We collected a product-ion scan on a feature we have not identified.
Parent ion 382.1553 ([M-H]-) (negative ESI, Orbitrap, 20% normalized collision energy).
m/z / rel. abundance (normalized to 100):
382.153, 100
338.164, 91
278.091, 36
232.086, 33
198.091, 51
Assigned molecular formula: C24H21N3O2
How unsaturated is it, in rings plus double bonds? 16
2D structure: Cc1cc(NC(=O)c2cccn(Cc3ccccc3C)c2=O)c2ccccc2n1
